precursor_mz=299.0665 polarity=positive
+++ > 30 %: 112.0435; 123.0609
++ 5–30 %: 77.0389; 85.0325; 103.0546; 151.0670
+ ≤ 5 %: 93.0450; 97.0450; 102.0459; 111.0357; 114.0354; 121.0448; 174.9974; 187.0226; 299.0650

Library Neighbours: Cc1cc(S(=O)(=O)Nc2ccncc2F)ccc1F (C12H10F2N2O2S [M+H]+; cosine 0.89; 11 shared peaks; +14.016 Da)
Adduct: [M+H]+
Neutral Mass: 298.0588
Formula: C13H12F2N2O2S
Fragments: 174.9974 C5H4FN2O2S+; 123.0609 C8H8F+; 111.0357 C5H4FN2+; 103.0546 C8H7+; 77.0389 C6H5+
Diagnostic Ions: 77.0389 = phenyl
Smiles: c1(F)cnccc1NS(=O)(=O)c1cc(C)c(F)c(C)c1
Instrument: Bruker timsTOF Pro 2
Collision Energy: 40 eV
Ccs: 168.4
